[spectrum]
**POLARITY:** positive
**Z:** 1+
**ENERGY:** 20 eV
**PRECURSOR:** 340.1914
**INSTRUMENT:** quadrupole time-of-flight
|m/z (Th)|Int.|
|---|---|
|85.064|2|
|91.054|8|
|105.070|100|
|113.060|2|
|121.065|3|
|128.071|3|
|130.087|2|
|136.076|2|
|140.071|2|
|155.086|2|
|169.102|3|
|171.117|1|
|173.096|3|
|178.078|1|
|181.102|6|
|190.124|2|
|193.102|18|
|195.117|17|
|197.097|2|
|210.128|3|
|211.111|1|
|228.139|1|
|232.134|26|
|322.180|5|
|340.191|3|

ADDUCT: [M+H]+
FORMULA: C21H25NO3
SMILES: O=C(CC1CCCO1)NCc1cccc(COCc2ccccc2)c1
NAME: N-({3-[(benzyloxy)methyl]phenyl}methyl)-2-(oxolan-2-yl)acetamide
